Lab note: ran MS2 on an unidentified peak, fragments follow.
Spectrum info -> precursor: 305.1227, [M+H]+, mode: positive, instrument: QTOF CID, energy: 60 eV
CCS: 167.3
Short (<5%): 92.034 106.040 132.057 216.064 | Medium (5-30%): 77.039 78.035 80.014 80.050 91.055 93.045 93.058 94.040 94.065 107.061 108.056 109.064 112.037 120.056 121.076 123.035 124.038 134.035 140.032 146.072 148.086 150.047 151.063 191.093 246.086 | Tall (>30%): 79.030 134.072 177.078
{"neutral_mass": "304.1147", "fragments": "177.078 C8H9N4O+; 148.086 C8H10N3+; 134.035 C6H4N3O+", "formula": "C12H15F3N4O2", "groups": "amide, aniline nitrogen, morpholine, trifluoromethyl", "smiles": "CC1(C)CN(c2ccc(C(N)=O)nn2)CC(C(F)(F)F)O1"}
